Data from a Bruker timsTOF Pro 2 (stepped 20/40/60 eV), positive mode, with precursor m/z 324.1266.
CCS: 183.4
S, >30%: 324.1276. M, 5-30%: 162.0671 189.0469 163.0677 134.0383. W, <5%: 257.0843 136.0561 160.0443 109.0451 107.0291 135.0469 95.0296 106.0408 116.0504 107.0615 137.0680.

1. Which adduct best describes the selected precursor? [M+H]+
2. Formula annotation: C17H14FN5O
3. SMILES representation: O=C(Nc1cnc(C2CC2)nc1)c1ccn(-c2cccc(F)c2)n1
